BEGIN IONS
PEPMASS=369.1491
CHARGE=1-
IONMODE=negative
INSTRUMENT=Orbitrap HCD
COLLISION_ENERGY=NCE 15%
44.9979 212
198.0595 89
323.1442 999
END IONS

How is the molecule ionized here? [M+HCOO]-. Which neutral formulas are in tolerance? C16H24N2O3S (+0.4 ppm), C16H21F5O (-1.1 ppm), C13H22F6O2 (-4.6 ppm); 19 CHNOPSFCl formulas within 5 ppm. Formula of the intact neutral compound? C16H24N2O3S. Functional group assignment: ester; urea; thiophene. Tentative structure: CCOC(=O)c1c(NC(=O)NC2CCCCC2)sc(C)c1C. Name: ethyl 2-{[(cyclohexylamino)carbonyl]amino}-4,5-dimethyl-3-thiophenecarboxylate.
